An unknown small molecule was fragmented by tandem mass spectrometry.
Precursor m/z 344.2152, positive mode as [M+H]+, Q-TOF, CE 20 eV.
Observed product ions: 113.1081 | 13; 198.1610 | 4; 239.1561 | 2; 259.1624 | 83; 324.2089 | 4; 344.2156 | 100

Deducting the [M+H]+ adduct from the precursor gives 344.2152 - 1.0073 = 343.2079 Da.
The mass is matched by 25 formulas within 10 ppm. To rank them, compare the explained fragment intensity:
C10H27F2N9S +0.3 ppm, 100%
C17H27F2N3O2 +2.3 ppm, 100%
C20H26FN3O +5.6 ppm, 100%
C10H24F3N9O +6.8 ppm, 100%
The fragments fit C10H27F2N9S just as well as C17H27F2N3O2, but the true formula is C17H27F2N3O2 (+2.3 ppm, RDBE 5).
Peak-by-peak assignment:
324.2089 C17H27FN3O2+, loss of hydrogen fluoride (FH)
259.1624 C13H21F2N2O+, loss of C4H7NO
198.1610 C10H20N3O+, loss of C7H8F2O
113.1081 C6H13N2+, loss of C11H15F2NO2
Structural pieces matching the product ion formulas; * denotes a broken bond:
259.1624 *C(C)N1CCN(C(=O)C2CCC(F)(F)CC2)CC1
198.1610 *N1CCN(C(C)C(=O)NC2CC2)CC1
113.1081 *C(C)N1CCN(*)CC1
Structure: CC(C(=O)NC1CC1)N1CCN(C(=O)C2CCC(F)(F)CC2)CC1 (C17H27F2N3O2).
